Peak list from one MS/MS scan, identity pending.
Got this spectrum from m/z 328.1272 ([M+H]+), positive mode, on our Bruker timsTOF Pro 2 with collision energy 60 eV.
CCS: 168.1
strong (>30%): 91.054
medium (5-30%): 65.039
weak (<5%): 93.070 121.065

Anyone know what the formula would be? C15H16F3N3O2
Annotation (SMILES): COc1ccccc1CN(CCO)c1nccc(C(F)(F)F)n1
